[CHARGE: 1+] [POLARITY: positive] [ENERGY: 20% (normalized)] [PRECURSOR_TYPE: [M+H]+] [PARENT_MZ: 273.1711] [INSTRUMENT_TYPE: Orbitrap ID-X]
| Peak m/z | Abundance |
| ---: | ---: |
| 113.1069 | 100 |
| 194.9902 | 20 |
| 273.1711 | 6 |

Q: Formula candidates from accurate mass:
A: C15H20N4O (+0.4 ppm), C7H22ClFN8 (-0.6 ppm), C15H28S2 (+2.1 ppm), C12H21FN4O2 (-3.8 ppm)
Q: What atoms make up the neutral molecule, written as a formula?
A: C15H20N4O
Q: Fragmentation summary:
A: 113.1069 C6H13N2+
Q: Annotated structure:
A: CC1CN(Cc2nc(Cc3ccccc3)no2)CCN1
